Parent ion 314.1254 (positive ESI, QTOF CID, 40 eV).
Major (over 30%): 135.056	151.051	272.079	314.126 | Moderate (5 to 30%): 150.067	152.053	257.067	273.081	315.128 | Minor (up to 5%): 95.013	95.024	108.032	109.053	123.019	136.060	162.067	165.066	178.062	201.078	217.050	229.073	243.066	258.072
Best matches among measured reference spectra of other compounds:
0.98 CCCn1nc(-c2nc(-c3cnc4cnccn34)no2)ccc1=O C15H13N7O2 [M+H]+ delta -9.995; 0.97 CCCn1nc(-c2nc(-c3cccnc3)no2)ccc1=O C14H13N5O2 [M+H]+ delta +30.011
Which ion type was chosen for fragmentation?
[M+H]+
Give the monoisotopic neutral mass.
313.1175
Formula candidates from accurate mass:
C15H15N5O3 (+2.0 ppm), C7H16F5N5O3 (+2.5 ppm), C15H23NO2S2 (+3.5 ppm), C10H24ClN5S2 (+6.3 ppm), C11H21ClFN3O4 (-7.5 ppm); 37 CHNOPSFCl formulas within 10 ppm
Which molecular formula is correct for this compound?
C15H15N5O3
Fragment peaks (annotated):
272.079 C12H10N5O3+, 150.067 C7H8N3O+, 135.056 C7H7N2O+
How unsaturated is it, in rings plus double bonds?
11
Structure, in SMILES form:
CCCn1nc(-c2nc(-c3ccc(=O)n(C)c3)no2)ccc1=O
